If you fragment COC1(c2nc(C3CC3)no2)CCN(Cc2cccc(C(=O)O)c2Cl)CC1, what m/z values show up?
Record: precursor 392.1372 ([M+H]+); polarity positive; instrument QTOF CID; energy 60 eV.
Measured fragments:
[
	77.039  9
	105.034  32
	125.015  3
	133.029  67
	141.011  3
	169.006  100
]
